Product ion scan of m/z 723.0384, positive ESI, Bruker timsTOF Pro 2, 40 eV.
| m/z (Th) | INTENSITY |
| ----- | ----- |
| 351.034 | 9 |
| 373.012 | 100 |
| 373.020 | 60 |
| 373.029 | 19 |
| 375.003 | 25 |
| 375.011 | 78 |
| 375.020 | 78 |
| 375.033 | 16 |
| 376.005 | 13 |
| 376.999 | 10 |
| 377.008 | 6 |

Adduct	[2M+Na]+
Formula	C13H16Cl2N2O3S
